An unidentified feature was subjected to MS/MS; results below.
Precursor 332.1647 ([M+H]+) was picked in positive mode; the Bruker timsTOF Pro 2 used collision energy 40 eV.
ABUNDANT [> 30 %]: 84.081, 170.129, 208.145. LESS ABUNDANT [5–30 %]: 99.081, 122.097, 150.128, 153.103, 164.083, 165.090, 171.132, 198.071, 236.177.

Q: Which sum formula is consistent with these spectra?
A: C14H25N3O4S
Q: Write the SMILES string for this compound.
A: COCC1(S(=O)(=O)N2CCCC(N3CCNC3=O)C2)CCC1
